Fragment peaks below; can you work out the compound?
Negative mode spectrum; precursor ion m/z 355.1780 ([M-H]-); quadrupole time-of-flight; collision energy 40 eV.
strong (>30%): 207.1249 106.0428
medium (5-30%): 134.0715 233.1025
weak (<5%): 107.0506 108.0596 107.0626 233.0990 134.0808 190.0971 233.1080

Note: [M-H]- assumed; M = 355.1780 + 1.0073 = 356.1853 Da.
Even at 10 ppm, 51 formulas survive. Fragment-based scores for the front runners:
C12H24N10OS -0.7 ppm, 100%
C19H24N4O3 +1.2 ppm, 100%
C13H25N8O2P +4.1 ppm, 100%
C12H21FN10O2 +5.6 ppm, 100%
Candidate C19H24N4O3 preferred (+1.2 ppm, RDBE 10); candidates such as C12H24N10OS achieve the same coverage only with more heteroatom kinds.
Annotated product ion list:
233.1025 C11H13N4O2-, loss of C8H10O
207.1249 C10H15N4O-, loss of C9H8O2
134.0715 C7H8N3-, loss of C12H15NO3
107.0626 C6H7N2-, loss of C13H16N2O3
107.0506 C7H7O-, loss of C12H16N4O2
106.0428 C5H4N3-, loss of C14H19NO3
Fragment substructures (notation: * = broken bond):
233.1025 *C(=O)NC1CCOCC1Nc1ccnc(C)n1
207.1249 *NC1CCOCC1Nc1ccnc(C)n1
134.0715 *CC(*)Nc1ccnc(C)n1
107.0506 *c1ccccc1OC
Correct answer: COc1ccccc1CC(=O)NC1CCOCC1Nc1ccnc(C)n1 with formula C19H24N4O3
